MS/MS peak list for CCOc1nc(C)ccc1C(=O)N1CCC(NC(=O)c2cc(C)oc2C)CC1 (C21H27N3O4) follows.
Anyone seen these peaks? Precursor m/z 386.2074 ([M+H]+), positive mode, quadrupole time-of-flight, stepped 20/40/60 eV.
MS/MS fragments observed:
m/z 80.050;8 = C5H6N+, 92.049;4 = C6H6N+, 108.045;14 = C6H6NO+, 120.045;4 = C7H6NO+, 123.045;28 = C7H7O2+, 136.040;100 = C7H6NO2+, 138.053;4, 164.071;97 = C9H10NO2+, 219.114;5 = C12H15N2O2+, 223.145;3 = C12H19N2O2+, 246.160;2 = C14H20N3O+, 262.119;2 = C13H16N3O3+, 358.177;3 = C19H24N3O4+, 386.208;23 = C21H28N3O4+.
